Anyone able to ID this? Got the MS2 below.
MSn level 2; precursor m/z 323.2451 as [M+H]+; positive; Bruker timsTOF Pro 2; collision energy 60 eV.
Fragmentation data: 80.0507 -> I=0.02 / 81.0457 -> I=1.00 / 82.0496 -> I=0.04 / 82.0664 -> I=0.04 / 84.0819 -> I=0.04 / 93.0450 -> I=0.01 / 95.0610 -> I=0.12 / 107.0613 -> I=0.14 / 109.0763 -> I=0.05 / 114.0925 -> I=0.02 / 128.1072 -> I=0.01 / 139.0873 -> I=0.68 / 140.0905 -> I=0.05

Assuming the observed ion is [M+H]+, M is 323.2451 - 1.0073 = 322.2378 Da.
Neutral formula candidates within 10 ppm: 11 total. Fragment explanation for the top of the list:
C17H30N4O2 +2.9 ppm, 96%
C10H27FN10O +7.7 ppm, 6%
C12H28F2N8 -8.3 ppm, 36%
C22H30N2 -9.5 ppm, 64%
C22H30N2 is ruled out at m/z 139.0873, a fragment that C17H30N4O2 explains as C7H11N2O+.
Assigned: C17H30N4O2; ppm error +2.9; rings + double bonds 5.
Key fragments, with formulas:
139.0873 C7H11N2O+, loss of C10H20N2O
109.0763 C6H9N2+, loss of C11H22N2O2
107.0613 C6H7N2+, loss of C11H24N2O2
95.0610 C5H7N2+, loss of C12H24N2O2
84.0819 C5H10N+, loss of C12H21N3O2
82.0664 C5H8N+, loss of C12H23N3O2
81.0457 C4H5N2+, loss of C13H26N2O2
The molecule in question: 4-{[(2S,4S)-4-methoxy-2-[(pyrrolidin-1-yl)methyl]pyrrolidin-1-yl]methyl}-1-(2-methoxyethyl)-1H-pyrazole (C17H30N4O2), SMILES COCCn1cc(CN2CC(OC)CC2CN2CCCC2)cn1.
